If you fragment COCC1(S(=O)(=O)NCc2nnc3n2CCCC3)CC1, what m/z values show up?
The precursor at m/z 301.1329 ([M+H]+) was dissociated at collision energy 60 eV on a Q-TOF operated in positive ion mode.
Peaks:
-----
136.088[1000] (C7H10N3+)
124.088[508] (C6H10N3+)
151.099[370] (C7H11N4+)
82.066[219]
93.058[141]
110.061[134]
123.069[131]
96.056[113] (C4H6N3+)
176.119[105]
82.041[94] (C3H4N3+)
122.072[79] (C6H8N3+)
80.050[77]
83.048[61] (C5H7O+)
134.072[61] (C7H8N3+)
95.061[55]
108.056[52] (C5H6N3+)
139.008[50] (C4H3N4S+)
181.055[44] (C7H9N4S+)
79.055[36]
135.080[35]
-----
Collision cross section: 165.8
